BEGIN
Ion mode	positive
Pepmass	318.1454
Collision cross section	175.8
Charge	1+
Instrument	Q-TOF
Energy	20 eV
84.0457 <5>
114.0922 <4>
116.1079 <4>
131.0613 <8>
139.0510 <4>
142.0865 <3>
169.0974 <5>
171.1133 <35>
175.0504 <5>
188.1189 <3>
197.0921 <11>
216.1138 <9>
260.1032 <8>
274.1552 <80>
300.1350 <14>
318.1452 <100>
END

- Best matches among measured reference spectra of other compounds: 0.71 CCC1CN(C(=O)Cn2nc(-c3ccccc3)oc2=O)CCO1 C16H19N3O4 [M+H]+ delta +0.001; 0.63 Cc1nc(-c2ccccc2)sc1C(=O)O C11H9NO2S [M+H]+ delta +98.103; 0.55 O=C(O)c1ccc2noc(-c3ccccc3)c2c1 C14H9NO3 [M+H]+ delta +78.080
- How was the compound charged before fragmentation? [M+H]+
- Exact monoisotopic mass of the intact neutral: 317.1376
- Molecular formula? C16H19N3O4
- Annotated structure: CC1CN(C(=O)Cn2nc(-c3ccccc3)oc2=O)C(C)CO1
